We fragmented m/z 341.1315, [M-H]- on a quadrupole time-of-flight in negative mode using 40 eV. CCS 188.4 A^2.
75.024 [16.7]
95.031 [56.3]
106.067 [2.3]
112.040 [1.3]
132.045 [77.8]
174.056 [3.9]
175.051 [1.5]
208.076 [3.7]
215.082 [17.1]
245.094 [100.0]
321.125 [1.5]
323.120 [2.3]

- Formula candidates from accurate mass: C12H19FN8OS (+0.4 ppm), C19H19FN2O3 (+2.4 ppm), C7H19F5N8S (+4.2 ppm), C11H23FN4O5S (+4.3 ppm); 65 CHNOPSFCl formulas within 10 ppm
- What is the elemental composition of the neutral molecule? C19H19FN2O3
- Structural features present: amide, benzene ring, aryl fluoride
- SMILES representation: Cc1ccc(C(=O)NC2CCOC2)cc1NC(=O)c1ccccc1F
